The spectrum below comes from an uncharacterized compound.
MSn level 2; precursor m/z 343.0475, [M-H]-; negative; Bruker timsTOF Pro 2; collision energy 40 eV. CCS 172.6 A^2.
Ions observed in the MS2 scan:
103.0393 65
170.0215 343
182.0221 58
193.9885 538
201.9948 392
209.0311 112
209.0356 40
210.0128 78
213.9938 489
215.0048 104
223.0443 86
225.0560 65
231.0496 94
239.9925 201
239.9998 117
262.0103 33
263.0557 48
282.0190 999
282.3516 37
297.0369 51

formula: C14H18BrFN2O2
smiles: COCC1(C(N)=O)CCCN1Cc1ccc(F)c(Br)c1
